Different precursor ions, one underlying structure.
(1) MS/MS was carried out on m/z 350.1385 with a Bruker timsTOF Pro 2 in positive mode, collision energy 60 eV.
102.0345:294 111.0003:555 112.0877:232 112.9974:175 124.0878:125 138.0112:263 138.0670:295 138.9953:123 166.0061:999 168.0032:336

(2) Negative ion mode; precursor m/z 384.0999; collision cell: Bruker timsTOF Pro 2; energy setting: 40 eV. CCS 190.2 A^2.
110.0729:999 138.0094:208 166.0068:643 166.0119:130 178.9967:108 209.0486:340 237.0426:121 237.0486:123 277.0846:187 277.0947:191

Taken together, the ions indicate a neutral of 349.1312 from 350.1385 as [M+H]+; 349.1305 from 384.0999 as [M+Cl]-.
1. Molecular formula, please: C16H20ClN5O2
2. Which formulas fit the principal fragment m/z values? from the [M+H]+ precursor, 166.0061 C8H5ClNO+, 138.0670 C6H8N3O+, 138.0112 C7H5ClN+, 111.0003 C6H4Cl+, 102.0345 C7H4N+
3. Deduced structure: CCNC(=O)c1cc(Cl)ccc1NCC(=O)Nc1cc(C)nn1C
